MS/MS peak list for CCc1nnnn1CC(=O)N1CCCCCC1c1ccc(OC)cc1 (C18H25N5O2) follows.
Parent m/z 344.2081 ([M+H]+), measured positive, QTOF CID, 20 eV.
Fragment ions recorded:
98.096:55 112.087:14 121.065:86 126.067:32 128.082:16 189.128:15 204.139:12 208.145:14 246.149:80 288.207:30 316.202:100 344.208:35
Ion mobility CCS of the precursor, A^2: 190.2
